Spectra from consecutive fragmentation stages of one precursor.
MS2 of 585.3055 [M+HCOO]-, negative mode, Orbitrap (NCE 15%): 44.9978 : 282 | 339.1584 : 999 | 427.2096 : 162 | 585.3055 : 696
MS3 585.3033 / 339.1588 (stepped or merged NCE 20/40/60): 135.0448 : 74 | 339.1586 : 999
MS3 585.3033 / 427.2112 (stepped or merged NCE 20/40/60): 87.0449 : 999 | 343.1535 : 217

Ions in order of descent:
C33H45O9-, minus C12H22O5 gives C21H23O4-
C33H45O9-, minus C8H14O3 gives C25H31O6-
Q: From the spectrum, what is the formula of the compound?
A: C32H44O7
Q: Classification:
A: Pregnane steroids
Q: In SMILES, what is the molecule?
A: CC12C=CC(=O)C=C1CCC1C2C(O)CC2(C)C1CC1OC(C3CCCCC3)OC12C(=O)COC(=O)C(C)C
Q: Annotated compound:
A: Ciclesonide
